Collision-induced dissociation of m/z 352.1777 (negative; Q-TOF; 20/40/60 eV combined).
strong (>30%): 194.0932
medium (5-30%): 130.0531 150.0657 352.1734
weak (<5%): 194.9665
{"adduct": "[M-H]-", "neutral_mass": "353.1852", "candidate_formulas": "C11H24F5N5O2 (-0.1 ppm), C19H23N5O2 (-0.6 ppm), C14H26F3N5S (-3.2 ppm), C12H28FN7S2 (+5.1 ppm); 30 CHNOPSFCl formulas within 10 ppm", "formula": "C19H23N5O2", "smiles": "CC1Cc2c(C(=O)NCCc3nc4ccccc4n3C)n[nH]c2C(C)O1"}
